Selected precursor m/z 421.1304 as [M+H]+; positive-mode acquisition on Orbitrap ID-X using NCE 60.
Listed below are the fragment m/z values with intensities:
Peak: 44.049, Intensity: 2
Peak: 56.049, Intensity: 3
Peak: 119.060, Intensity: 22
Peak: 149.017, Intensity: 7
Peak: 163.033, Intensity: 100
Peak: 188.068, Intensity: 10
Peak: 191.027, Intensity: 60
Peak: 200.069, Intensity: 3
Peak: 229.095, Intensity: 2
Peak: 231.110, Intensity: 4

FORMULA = C20H19F3N4OS
SMILES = O=C(CSc1nc2ccccc2[nH]1)N1CCN(c2cccc(C(F)(F)F)c2)CC1
